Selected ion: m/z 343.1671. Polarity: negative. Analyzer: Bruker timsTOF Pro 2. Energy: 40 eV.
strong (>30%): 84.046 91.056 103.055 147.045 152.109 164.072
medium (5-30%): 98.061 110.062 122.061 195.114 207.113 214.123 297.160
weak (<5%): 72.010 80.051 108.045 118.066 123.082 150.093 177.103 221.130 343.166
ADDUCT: [M-H]-
FORMULA: C19H24N2O4
SMILES: O=C(NC(Cc1ccccc1)C(=O)O)C1CCN(C(=O)C2CC2)CC1
NAME: 2-[(1-cyclopropanecarbonylpiperidin-4-yl)formamido]-3-phenylpropanoic acid
